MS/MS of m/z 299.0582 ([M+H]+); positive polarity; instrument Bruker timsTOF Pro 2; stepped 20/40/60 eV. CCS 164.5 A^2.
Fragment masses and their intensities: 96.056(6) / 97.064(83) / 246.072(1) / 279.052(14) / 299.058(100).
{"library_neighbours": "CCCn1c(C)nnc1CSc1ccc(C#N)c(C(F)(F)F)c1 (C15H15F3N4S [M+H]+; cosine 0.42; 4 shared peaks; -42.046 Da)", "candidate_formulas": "C9H10F4N4OS (-0.7 ppm), C8H15ClN4O4S (+2.2 ppm), C12H9F3N4S (+3.1 ppm), C12H12FN2O4P (-3.2 ppm); 62 CHNOPSFCl formulas within 10 ppm", "formula": "C12H9F3N4S", "fragments": "279.052 C12H9F2N4S+; 97.064 C4H7N3+; 96.056 C4H6N3+", "smiles": "Cn1cnnc1CSc1ccc(C#N)c(C(F)(F)F)c1"}
